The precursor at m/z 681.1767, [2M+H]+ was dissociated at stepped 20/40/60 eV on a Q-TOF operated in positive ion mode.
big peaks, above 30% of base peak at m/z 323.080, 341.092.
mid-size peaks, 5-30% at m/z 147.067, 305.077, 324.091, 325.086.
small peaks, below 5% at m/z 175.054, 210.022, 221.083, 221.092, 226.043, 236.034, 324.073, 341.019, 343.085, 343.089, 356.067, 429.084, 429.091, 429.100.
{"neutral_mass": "340.0841", "formula": "C13H16N4O5S", "groups": "carboxylic acid, sulfonamide, benzene ring", "smiles": "CCOc1ccc(S(=O)(=O)NCc2cnnn2C)cc1C(=O)O"}
